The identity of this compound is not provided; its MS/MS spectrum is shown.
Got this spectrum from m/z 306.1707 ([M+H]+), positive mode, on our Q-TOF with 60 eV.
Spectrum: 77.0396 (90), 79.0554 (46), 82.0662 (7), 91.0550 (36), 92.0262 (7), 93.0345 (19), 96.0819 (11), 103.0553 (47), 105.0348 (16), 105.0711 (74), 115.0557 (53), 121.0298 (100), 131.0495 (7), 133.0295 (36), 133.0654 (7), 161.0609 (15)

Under [M+H]+, neutral M equals 306.1707 - 1.0073 = 305.1634 Da.
Got 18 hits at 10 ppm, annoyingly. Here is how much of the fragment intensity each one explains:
C18H19N5 -2.0 ppm, 71%
C17H23NO4 +2.3 ppm, 100%
C15H20FN5O -5.8 ppm, 100%
C17H24ClN3 -8.0 ppm, 74%
Fragment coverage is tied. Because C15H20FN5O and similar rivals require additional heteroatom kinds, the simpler C17H23NO4 is chosen (+2.3 ppm; RDBE 7).
Top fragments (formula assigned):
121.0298 C7H5O2+, loss of C10H19NO2
115.0557 C9H7+, loss of C8H17NO4
105.0711 C8H9+, loss of C9H15NO4
103.0553 C8H7+, loss of C9H17NO4
77.0396 C6H5+, loss of C11H19NO4; phenyl
Compound: {4-methoxy-1-[2-(prop-2-en-1-yloxy)benzoyl]piperidin-4-yl}methanol. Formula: C17H23NO4. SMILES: C=CCOc1ccccc1C(=O)N1CCC(CO)(OC)CC1.
